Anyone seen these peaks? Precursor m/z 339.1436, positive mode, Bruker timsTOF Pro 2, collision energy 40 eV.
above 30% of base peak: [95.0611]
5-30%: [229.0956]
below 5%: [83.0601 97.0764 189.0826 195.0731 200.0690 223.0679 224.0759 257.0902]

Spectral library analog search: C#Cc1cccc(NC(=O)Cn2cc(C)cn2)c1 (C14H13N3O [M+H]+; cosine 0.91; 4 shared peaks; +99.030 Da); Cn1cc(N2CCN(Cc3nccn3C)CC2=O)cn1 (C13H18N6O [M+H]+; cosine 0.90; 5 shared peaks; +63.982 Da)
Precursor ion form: [M+H]+
Candidate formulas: C12H19N8O2P (-1.6 ppm), C16H17F3N4O (+2.6 ppm), C13H23F5O2S (+7.2 ppm), C16H23N2O4P (-9.5 ppm); 56 CHNOPSFCl formulas within 10 ppm
Proposed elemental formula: C16H17F3N4O
Annotate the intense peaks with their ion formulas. 229.0956 C11H12F3N2+
Title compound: 4-[(1-methyl-1H-imidazol-2-yl)methyl]-3-[2-(trifluoromethyl)phenyl]piperazin-2-one
Structure, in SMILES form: Cn1ccnc1CN1CCNC(=O)C1c1ccccc1C(F)(F)F
